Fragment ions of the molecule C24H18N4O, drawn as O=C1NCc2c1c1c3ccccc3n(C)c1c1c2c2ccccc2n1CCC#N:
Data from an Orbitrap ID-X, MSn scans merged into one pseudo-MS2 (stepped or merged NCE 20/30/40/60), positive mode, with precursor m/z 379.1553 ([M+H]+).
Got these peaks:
254.0969 12
268.1008 21 C19H12N2+
279.0923 8 C20H11N2+
280.1005 9 C20H12N2+
281.1082 62 C20H13N2+
282.1161 22 C20H14N2+
283.1241 6 C20H15N2+
293.0952 4
294.1039 13 C20H12N3+
295.1234 38 C21H15N2+
296.1313 20 C21H16N2+
310.1342 3 C21H16N3+
323.1066 11 C21H13N3O+
336.1501 100 C23H18N3+
338.1297 38 C22H16N3O+
379.1562 72 C24H19N4O+
